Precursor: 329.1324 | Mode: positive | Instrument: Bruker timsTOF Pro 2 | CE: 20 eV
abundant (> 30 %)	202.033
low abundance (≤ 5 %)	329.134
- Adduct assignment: [M+H]+
- Predicted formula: C18H20N2O2S
- What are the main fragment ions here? 202.033 C11H8NOS+
- Annotation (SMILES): Cc1nc(-c2ccc(C(=O)NC3CC3C3CCCO3)cc2)cs1
